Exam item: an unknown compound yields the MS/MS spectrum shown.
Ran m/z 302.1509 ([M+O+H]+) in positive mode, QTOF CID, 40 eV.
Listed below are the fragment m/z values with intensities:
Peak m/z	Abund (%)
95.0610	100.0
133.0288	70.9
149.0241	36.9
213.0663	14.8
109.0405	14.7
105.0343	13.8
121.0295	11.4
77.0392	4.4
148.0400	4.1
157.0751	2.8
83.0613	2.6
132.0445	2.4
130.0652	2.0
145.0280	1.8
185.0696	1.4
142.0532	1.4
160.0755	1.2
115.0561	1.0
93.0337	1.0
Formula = C16H19N3O2
Smiles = C1CCN(CC(=O)O)CC1c1nc(-c2ccccc2)c[nH]1
